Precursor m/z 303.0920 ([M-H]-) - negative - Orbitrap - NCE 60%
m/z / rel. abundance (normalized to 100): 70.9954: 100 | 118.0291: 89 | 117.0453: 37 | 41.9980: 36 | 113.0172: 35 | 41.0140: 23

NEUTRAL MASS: 304.0994
FORMULA: C14H16N4O2S
PRECURSOR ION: C14H15N4O2S-
FRAGMENTS: 117.0453 C7H5N2-, 41.9980 CNO-, 41.0140 CHN2-
GROUPS: amide, benzene ring, thiazole
SMILES: CCOc1ccccc1C=NNC(=O)c1sc(N)nc1C
